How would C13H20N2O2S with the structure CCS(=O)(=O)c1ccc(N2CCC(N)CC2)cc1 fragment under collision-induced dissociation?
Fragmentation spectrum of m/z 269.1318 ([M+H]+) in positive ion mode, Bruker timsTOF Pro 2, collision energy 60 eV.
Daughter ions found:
# m/z, rel. int., Annotation
77.0392, 10, C6H5+
103.0420, 20, C7H5N+
104.0504, 38, C7H6N+
105.0579, 100, C7H7N+
130.0660, 27, C9H8N+
131.0736, 32, C9H9N+
143.0734, 9, C10H9N+
144.0814, 9, C10H10N+
152.0172, 36, C7H6NOS+
158.0971, 9, C11H12N+
159.1051, 59, C11H13N+
170.0277, 11, C7H8NO2S+
CCS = 167.1
